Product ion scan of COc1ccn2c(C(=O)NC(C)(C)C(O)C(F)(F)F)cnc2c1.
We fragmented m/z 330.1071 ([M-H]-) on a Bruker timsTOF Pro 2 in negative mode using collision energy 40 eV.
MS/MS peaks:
68.996 (8, CF3-), 112.041 (5, C5H6NO2-), 132.033 (100, C7H4N2O-), 147.056 (50, C8H7N2O-), 158.035 (3, C8H4N3O-), 186.032 (6), 201.053 (9), 216.077 (6, C11H10N3O2-), 260.103 (7, C13H14N3O3-)
CCS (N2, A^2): 171.7
